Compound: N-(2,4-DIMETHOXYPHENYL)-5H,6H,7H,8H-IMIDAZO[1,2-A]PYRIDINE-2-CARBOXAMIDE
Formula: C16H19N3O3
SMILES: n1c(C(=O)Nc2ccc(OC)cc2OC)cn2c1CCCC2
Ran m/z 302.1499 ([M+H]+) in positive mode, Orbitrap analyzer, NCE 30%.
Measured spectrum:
(149.0708 10) (C8H9N2O+)
(167.0814 100)
(284.1394 9) (C16H18N3O2+)
(302.1495 6) (C16H20N3O3+)
